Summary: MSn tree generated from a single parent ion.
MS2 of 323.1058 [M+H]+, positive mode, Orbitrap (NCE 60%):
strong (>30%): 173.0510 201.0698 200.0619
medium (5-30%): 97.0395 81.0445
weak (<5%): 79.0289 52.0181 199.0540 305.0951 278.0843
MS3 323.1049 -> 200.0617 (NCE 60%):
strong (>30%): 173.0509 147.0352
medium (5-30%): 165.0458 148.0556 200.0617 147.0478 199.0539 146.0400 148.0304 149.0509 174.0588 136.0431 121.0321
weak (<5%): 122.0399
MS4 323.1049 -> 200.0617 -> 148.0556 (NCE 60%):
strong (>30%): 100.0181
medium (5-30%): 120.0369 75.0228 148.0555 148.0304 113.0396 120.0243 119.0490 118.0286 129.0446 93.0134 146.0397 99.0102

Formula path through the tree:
C16H12FN6O+ -(C5H5N3O)-> C11H7FN3+ -(C2N2)-> C9H7FN+
- MolecularFormula: C16H11FN6O
- Identify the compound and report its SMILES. O=C(NNc1nc2cc(F)ccc2n2cccc12)c1cnccn1
